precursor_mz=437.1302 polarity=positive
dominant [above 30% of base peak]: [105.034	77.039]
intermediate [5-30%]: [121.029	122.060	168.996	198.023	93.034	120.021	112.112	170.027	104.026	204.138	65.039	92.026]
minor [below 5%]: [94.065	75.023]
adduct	[M+H]+
neutral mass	436.1224
candidate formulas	C18H20N4O9 (-0.2 ppm), C21H25ClN2O4S (+1.3 ppm), C12H25ClN4O11 (+4.8 ppm); 265 CHNOPSFCl formulas within 10 ppm
formula	C21H25ClN2O4S
fragments	198.023 C8H8NO3S+, 170.027 C7H8NO2S+, 168.996 C7H5O3S+, 122.060 C7H8NO+, 112.112 C7H14N+, 105.034 C7H5O+, 93.034 C6H5O+, 77.039 C6H5+
smiles	C1(N(C)S(=O)(=O)c2cccc(C(=O)Nc3cc(Cl)ccc3OC)c2)CCCCC1
name	N-(5-chloro-2-methoxyphenyl)-3-[cyclohexyl(methyl)sulfamoyl]benzamide
instrument	Bruker timsTOF Pro 2
collision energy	60 eV
ccs	210.8
